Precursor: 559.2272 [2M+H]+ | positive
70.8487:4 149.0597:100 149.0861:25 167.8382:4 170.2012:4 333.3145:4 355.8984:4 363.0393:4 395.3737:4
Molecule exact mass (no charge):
279.1107
Elemental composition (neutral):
C14H17NO5
Annotate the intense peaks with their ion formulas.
149.0597 C9H9O2+
Q: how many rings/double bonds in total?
7
Give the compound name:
4-(4-methoxy-2-methylbenzoyl)morpholine-3-carboxylic acid
Structure, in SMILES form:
COc1ccc(C(=O)N2CCOCC2C(=O)O)c(C)c1
Instrument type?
Bruker timsTOF Pro 2
Collision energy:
60 eV
Collision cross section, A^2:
222.5
